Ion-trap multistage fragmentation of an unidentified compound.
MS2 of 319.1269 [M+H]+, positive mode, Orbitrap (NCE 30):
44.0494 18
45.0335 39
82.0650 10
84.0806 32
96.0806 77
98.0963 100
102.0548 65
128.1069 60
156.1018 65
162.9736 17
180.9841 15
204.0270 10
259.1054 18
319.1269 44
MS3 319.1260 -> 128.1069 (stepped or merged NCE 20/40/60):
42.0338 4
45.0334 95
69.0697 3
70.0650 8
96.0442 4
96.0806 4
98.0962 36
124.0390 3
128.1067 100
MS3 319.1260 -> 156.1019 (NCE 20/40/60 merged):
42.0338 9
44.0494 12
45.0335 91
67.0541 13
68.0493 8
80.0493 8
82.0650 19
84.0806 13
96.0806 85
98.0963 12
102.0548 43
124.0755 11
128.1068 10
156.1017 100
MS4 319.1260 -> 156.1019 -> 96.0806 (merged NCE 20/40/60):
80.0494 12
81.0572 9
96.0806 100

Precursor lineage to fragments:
C14H18F3N2O3+ -(C7H4F3NO2)-> C7H14NO+
C14H18F3N2O3+ -(C6H4F3NO)-> C8H14NO2+ -(C2H4O2)-> C6H10N+
1. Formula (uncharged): C14H17F3N2O3
2. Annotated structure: COCC(=O)N1CCC(COc2cccc(C(F)(F)F)n2)C1
3. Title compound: 2-methoxy-1-[3-({[6-(trifluoromethyl)pyridin-2-yl]oxy}methyl)pyrrolidin-1-yl]ethan-1-one
